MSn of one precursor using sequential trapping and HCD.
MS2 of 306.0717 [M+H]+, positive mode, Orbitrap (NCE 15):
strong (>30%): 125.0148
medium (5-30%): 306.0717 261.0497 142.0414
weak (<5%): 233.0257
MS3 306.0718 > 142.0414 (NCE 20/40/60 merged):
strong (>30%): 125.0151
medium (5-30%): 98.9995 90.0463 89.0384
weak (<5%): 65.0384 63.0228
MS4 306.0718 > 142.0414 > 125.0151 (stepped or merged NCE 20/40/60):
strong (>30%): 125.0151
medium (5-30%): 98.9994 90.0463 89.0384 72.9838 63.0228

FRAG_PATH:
C16H17ClNOS+ -(C9H8OS)-> C7H9ClN+ -(H3N)-> C7H6Cl+
Top-ranked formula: C16H16ClNOS
Give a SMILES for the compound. Cc1ccc(SCC(=O)NCc2ccc(Cl)cc2)cc1
